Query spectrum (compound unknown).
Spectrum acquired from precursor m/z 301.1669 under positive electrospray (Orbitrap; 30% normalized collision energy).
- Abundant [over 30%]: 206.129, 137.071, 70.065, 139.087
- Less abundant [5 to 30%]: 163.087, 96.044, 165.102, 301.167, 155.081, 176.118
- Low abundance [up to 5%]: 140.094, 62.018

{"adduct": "[M+H]+", "fragments": "206.129 C11H16N3O+; 163.087 C9H11N2O+; 139.087 C7H11N2O+; 137.071 C7H9N2O+; 70.065 C4H8N+", "formula": "C16H20N4O2", "groups": "tertiary amine; pyridine; pyrrolidine; pyrazole", "smiles": "c1cncc(OC2CCN(Cc3n[nH]c4c3COCC4)C2)c1"}
